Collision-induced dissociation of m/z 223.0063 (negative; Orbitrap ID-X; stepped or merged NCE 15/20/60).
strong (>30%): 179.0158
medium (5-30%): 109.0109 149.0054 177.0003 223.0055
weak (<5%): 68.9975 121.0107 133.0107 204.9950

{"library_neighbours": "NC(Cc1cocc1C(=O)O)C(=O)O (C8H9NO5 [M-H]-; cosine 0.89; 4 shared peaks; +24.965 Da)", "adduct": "[M-H]-", "formula": "C10H8O4S", "fragments": "179.0158 C9H7O2S-, 177.0003 C9H5O2S-, 149.0054 C8H5OS-, 133.0107 C8H5S-", "groups": "carboxylic acid, phenol, alcohol, benzene ring, thiophene", "smiles": "O=C(O)C(O)c1ccc(O)c2ccsc12"}
